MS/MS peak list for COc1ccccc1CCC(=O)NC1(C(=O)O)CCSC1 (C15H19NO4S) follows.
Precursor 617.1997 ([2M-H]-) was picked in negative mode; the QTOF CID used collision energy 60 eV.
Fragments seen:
(144.0821;11) [C10H10N-], (145.0665;3) [C10H9O-], (146.0614;2) [C9H8NO-], (186.0916;10) [C12H12NO-], (218.1185;100) [C13H16NO2-]
CCS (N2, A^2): 235.8
